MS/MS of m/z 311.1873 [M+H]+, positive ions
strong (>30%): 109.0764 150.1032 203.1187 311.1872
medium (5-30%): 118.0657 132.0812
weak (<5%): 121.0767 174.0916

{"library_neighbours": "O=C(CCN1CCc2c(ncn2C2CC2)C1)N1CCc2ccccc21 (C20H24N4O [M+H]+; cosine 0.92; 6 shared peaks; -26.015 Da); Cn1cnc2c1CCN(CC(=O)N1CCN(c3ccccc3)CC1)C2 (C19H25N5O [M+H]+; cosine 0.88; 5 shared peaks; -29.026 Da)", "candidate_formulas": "C15H31FOS2 (0.0 ppm), C10H24ClFN8 (+1.2 ppm), C15H23FN4O2 (-1.5 ppm), C18H22N4O (+2.1 ppm), C16H32Cl2O (-9.7 ppm); 24 CHNOPSFCl formulas within 10 ppm", "formula": "C18H22N4O", "smiles": "Cn1cnc2c1CCN(CCC(=O)N1CCc3ccccc31)C2", "instrument": "Bruker timsTOF Pro 2", "collision_energy": "20 eV", "ccs": "179.8"}
